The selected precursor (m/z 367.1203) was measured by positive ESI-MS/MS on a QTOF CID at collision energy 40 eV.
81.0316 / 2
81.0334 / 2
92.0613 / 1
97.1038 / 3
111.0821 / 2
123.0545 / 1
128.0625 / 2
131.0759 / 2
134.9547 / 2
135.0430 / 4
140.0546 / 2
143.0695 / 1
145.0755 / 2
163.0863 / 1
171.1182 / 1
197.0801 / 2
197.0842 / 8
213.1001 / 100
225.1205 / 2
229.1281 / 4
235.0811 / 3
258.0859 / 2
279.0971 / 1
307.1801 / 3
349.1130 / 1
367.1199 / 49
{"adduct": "[M+Na]+", "neutral_mass": "344.1307", "candidate_formulas": "C12H23F2N2O5P (-0.5 ppm), C13H23ClF2N2O4 (-1.1 ppm), C17H20N4O2S (+1.1 ppm); 71 CHNOPSFCl formulas within 10 ppm", "formula": "C17H20N4O2S", "fragments": "213.1001 C11H14N2NaO+", "smiles": "CNc1snc(C)c1C(=O)NCc1cccc(N2CCCC2=O)c1"}
